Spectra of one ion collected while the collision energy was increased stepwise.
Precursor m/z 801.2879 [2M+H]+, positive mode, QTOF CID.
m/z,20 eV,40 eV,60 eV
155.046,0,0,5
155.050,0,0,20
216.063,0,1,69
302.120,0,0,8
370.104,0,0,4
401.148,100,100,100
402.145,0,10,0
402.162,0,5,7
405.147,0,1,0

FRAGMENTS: 216.063 C10H9F3NO+
FORMULA: C22H19F3N2O2
SMILES: CN(Cc1ccc(C(=O)NCC(F)(F)F)cc1)C(=O)c1ccc2ccccc2c1
NAME: N-methyl-N-({4-[(2,2,2-trifluoroethyl)carbamoyl]phenyl}methyl)naphthalene-2-carboxamide
